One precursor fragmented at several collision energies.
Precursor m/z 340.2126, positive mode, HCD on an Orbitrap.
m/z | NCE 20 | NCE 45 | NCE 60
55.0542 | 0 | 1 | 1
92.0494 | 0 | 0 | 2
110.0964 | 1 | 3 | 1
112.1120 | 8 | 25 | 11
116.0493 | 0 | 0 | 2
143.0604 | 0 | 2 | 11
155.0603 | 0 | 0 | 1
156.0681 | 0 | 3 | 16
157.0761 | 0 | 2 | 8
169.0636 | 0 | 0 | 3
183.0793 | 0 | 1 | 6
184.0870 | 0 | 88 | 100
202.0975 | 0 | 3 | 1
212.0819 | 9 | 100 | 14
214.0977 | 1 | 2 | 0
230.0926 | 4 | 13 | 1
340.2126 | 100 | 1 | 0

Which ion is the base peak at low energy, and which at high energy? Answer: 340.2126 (C19H26N5O+) and 184.0870 (C11H10N3+), respectively.
- Which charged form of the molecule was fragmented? [M+H]+
- What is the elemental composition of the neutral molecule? C19H25N5O
- Predicted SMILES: Cc1ccc(Nc2cccc(C(=O)NCC3(C)CCNCC3)c2)nn1
